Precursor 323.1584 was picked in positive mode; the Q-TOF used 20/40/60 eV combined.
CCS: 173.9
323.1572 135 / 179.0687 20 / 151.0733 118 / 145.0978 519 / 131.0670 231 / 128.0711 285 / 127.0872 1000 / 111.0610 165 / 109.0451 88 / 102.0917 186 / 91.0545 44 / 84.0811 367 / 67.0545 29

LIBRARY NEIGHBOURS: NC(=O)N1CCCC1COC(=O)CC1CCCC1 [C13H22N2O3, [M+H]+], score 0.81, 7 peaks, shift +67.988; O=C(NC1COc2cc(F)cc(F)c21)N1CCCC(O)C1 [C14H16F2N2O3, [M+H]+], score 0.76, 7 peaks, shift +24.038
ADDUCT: [M+H]+
NEUTRAL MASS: 322.1504
CANDIDATE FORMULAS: C9H19FN8O4 (-0.6 ppm), C17H23FN2OS (-1.2 ppm), C14H21F3N2O3 (+2.2 ppm), C17H20F2N2O2 (+5.7 ppm), C20H19FN2O (+9.3 ppm); 40 CHNOPSFCl formulas within 10 ppm
FORMULA: C14H21F3N2O3
FRAGMENTS: 151.0733 C7H10F3+, 145.0978 C6H13N2O2+, 131.0670 C7H9F2+, 128.0711 C6H10NO2+, 127.0872 C6H11N2O+, 111.0610 C7H8F+, 102.0917 C5H12NO+, 84.0811 C5H10N+
RDBE: 4
SMILES: NC(=O)N1CCCC1COC(=O)C1CCCC(C(F)(F)F)C1
